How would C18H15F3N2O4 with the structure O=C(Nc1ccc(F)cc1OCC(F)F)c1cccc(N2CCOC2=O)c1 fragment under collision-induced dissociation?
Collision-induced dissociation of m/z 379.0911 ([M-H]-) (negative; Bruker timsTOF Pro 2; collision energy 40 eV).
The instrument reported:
dominant at m/z 95.0306 [C6H4F-], 149.0286 [C8H4FNO-], 152.0155 [C7H3FNO2-].
intermediate at m/z 122.0413 [C7H5FN-], 126.0361 [C6H5FNO-], 136.0205 [C7H3FNO-], 150.0361 [C8H5FNO-], 176.0143, 295.0889 [C17H12FN2O2-], 314.0715 [C16H11FN2O4-], 315.0775 [C16H12FN2O4-], 339.0770 [C18H12FN2O4-].
